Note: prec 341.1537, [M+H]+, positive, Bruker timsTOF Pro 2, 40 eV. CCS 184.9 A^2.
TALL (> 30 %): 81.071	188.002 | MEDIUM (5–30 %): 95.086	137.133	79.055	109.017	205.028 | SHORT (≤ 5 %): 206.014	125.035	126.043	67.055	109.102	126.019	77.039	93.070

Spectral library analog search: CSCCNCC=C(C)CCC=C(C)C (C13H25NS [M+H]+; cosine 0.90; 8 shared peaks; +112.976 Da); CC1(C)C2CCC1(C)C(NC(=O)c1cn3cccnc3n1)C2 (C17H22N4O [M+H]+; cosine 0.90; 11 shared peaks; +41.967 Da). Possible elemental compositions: C13H25FN2O5S (-1.2 ppm), C16H24N2O4S (+2.2 ppm), C11H22ClF5N4 (+3.3 ppm), C12H23F2N4O3P (-3.4 ppm), C12H24N2O9 (-5.2 ppm); 60 CHNOPSFCl formulas within 10 ppm. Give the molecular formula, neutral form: C16H24N2O4S. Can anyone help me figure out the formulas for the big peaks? 188.002 C6H6NO4S+; 95.086 C7H11+; 81.071 C6H9+. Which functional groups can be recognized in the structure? amide, sulfone. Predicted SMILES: CC1(C)C2CCC1(C)C(NC(=O)c1coc(CS(C)(=O)=O)n1)C2.
